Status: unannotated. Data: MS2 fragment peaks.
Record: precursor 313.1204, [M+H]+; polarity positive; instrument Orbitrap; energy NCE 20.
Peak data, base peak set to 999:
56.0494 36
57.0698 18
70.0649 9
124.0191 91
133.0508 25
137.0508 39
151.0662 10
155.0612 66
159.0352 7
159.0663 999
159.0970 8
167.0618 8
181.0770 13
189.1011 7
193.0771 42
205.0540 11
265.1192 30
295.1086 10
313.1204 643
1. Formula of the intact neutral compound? C15H13FN6O
2. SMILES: CN(C(=O)c1ccncc1F)C1CN(c2nccnc2C#N)C1
